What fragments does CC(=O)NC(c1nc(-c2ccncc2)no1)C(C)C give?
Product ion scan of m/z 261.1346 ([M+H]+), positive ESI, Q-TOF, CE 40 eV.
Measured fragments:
Intense (30-100%): 105.045 [C6H5N2+]. Moderate (5-30%): 72.081 [C4H10N+] / 121.040 [C6H5N2O+] / 148.051 [C7H6N3O+]. Faint (0-5%): 70.066 [C4H8N+] / 78.035 [C5H4N+] / 79.042 [C5H5N+] / 120.056 [C6H6N3+] / 175.062 [C8H7N4O+].
Ion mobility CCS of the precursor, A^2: 170.0
